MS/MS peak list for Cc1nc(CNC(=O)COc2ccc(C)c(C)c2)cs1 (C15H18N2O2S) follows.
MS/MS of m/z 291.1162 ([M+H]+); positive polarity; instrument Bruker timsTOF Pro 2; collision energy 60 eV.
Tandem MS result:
70.9962 100
77.0394 48
79.0555 44
83.0607 9
86.0071 3
91.0547 18
100.0225 11
103.0551 37
105.0706 70
107.0503 3
107.0867 4
112.0228 94
115.0556 5
126.0390 4
127.0339 23
128.0635 3
139.0088 3
159.0823 9
216.0854 4
CCS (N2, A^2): 174.8
